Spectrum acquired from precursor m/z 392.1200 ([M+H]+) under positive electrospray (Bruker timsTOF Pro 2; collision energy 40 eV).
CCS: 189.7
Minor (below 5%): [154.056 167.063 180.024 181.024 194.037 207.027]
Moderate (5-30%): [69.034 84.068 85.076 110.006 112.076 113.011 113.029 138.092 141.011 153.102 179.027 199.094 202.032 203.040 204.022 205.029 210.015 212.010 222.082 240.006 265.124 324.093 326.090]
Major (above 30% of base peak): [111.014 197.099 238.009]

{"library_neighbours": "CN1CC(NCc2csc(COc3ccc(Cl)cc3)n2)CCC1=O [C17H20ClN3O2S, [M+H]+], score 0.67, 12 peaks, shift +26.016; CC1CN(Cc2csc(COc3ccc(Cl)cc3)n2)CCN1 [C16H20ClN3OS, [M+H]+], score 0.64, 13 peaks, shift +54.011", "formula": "C19H22ClN3O2S", "smiles": "O=C(C1CC1)N1CCN(Cc2csc(COc3ccc(Cl)cc3)n2)CC1"}
